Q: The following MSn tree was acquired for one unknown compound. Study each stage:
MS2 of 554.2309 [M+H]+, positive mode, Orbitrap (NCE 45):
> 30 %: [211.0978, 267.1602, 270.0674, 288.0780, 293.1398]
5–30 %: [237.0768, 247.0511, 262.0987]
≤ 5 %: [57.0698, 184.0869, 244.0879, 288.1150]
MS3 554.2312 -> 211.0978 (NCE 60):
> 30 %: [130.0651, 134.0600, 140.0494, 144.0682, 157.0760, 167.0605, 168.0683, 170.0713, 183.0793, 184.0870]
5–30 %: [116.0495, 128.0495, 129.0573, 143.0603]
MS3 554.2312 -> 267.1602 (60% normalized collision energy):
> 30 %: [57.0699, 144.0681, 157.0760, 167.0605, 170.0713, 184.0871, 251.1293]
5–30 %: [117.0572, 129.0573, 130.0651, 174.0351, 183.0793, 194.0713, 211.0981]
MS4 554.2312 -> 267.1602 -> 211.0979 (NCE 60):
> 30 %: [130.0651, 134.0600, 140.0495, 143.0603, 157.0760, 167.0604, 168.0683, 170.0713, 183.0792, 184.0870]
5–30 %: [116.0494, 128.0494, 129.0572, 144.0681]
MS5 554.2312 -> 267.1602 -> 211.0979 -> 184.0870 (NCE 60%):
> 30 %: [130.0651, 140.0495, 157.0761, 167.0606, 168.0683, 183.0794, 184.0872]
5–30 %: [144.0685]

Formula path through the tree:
C30H29FN7O3+ -(C18H18FN3O3)-> C12H11N4+
C30H29FN7O3+ -(C14H10FN3O3)-> C16H19N4+ -(C4H8)-> C12H11N4+ -(CHN)-> C11H10N3+
FORMULA	C30H28FN7O3
NAME	Rebastinib
SMILES	CNC(=O)c1cc(Oc2ccc(NC(=O)Nc3cc(C(C)(C)C)nn3-c3ccc4ncccc4c3)c(F)c2)ccn1
